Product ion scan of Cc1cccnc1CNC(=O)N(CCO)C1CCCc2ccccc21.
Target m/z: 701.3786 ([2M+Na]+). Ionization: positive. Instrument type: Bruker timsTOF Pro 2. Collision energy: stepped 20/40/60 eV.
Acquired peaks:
171.0538 = 23 [C8H8N2NaO+]
214.1213 = 108 [C12H17NNaO+]
362.1849 = 1000 [C20H25N3NaO2+]
